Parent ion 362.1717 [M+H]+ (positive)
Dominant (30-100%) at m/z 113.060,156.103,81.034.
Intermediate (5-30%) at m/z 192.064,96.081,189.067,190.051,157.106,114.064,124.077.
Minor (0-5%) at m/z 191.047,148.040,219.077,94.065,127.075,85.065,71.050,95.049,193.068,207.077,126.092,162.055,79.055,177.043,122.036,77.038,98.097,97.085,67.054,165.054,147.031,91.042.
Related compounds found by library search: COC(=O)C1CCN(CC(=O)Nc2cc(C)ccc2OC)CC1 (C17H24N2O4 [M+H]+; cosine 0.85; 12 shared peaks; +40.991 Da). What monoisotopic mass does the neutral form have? 361.1638. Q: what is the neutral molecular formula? C18H23N3O5. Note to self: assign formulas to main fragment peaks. 156.103 C8H14NO2+, 113.060 C6H9O2+, 81.034 C5H5O+. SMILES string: COC(=O)C1CCN(Cc2nc3cc(OC)c(OC)cc3c(=O)[nH]2)CC1. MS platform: Bruker timsTOF Pro 2. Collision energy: 60 eV. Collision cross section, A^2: 189.1.
